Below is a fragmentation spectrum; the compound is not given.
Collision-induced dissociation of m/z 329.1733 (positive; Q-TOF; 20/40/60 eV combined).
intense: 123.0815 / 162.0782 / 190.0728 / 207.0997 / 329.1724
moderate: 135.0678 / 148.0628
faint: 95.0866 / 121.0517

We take [M+H]+, so the intact neutral weighs 329.1733 - 1.0073 = 328.1660 Da.
Of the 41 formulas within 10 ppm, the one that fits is C16H20N6O2 (+3.8 ppm, RDBE 10).
Fragment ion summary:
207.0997 C8H11N6O+, loss of C8H10O
190.0728 C8H8N5O+, loss of C8H13NO
162.0782 C7H8N5+, loss of C9H13NO2
148.0628 C6H6N5+, loss of C10H15NO2
123.0815 C8H11O+, loss of C8H10N6O
121.0517 C5H5N4+, loss of C11H16N2O2
95.0866 C7H11+, loss of C9H10N6O2
Product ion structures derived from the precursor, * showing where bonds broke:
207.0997 *NC(=O)CN(C)c1ncnc2nc[nH]c12
190.0728 *C(=O)CN(C)c1ncnc2nc[nH]c12
162.0782 *CN(C)c1ncnc2nc[nH]c12
148.0628 *N(C)c1ncnc2nc[nH]c12
Formula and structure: C16H20N6O2; Cc1cc(C(C)NC(=O)CN(C)c2ncnc3nc[nH]c23)c(C)o1
